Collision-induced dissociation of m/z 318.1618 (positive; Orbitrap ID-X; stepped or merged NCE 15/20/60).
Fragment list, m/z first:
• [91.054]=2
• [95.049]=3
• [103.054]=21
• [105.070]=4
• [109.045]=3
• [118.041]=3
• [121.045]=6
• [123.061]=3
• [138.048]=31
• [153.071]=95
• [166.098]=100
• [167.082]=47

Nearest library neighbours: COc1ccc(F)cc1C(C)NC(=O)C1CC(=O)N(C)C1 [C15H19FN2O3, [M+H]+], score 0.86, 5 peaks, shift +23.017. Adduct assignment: [M+H]+. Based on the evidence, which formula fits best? C17H20FN3O2. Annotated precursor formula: C17H21FN3O2+. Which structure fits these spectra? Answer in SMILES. C1CCCn2cc(C(=O)NC(C)c3ccc(OC)c(F)c3)nc21.
